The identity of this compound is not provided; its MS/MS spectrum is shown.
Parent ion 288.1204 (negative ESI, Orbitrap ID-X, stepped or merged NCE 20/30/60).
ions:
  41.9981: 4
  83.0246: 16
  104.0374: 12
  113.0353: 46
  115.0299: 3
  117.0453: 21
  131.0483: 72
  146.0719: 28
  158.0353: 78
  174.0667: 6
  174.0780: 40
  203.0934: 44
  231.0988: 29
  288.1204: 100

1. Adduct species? [M-H]-
2. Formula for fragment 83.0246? C3H3N2O-
3. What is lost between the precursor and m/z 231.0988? C2H3NO
4. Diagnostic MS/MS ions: 41.9981 = cyanate
5. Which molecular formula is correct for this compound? C12H15N7O2
6. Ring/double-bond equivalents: 9
7. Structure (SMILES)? n1(C)nnnc1-c1cccc(NC(=O)CNC(=O)CN)c1
